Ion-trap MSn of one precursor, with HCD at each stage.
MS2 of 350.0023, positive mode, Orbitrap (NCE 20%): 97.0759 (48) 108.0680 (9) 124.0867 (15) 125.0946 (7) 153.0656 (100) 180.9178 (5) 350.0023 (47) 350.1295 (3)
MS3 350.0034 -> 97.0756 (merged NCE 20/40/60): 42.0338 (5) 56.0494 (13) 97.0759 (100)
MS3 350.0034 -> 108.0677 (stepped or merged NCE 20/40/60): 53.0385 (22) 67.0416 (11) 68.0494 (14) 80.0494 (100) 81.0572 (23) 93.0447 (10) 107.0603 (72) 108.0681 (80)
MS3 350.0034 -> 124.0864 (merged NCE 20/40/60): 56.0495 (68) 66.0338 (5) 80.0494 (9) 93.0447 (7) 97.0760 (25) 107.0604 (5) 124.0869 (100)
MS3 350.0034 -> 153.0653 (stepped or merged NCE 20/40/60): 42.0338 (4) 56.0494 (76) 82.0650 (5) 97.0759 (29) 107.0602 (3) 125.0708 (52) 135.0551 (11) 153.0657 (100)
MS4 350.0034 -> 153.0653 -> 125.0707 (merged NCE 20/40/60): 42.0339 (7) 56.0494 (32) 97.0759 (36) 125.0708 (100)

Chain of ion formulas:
C11H13ClN3O4S2+ -(C6H4ClNO4S2)-> C5H9N2+
C11H13ClN3O4S2+ -(C5H5ClNO4S2)-> C6H8N2+
C11H13ClN3O4S2+ -(C5H3ClO4S2)-> C6H10N3+
C11H13ClN3O4S2+ -(C4H4ClNO2S2)-> C7H9N2O2+ -(CO)-> C6H9N2O+
{"adduct": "[M+H]+", "formula": "C11H12ClN3O4S2", "smiles": "Cc1c(C(NS(=O)(=O)c2ccc(Cl)s2)C(=O)O)cnn1C"}
